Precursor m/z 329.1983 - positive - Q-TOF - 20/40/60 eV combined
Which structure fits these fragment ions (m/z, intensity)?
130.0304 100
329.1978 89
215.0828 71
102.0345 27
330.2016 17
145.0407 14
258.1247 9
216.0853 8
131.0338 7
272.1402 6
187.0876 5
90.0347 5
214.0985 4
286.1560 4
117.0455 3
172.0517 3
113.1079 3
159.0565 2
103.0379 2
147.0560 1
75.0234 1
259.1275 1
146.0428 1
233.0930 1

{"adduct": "[M+H]+", "neutral_mass": "328.1899", "precursor_ion": "C18H25N4O2+", "fragments": "272.1402 C15H18N3O2+; 258.1247 C14H16N3O2+; 215.0828 C12H11N2O2+; 145.0407 C8H5N2O+; 130.0304 C8H4NO+", "formula": "C18H24N4O2", "groups": "amide; tertiary amine; benzene ring; piperazine", "smiles": "CCCn1nc(C(=O)N2CCN(C)CC2C)c2ccccc2c1=O", "name": "4-(2,4-dimethylpiperazine-1-carbonyl)-2-propyl-1,2-dihydrophthalazin-1-one"}
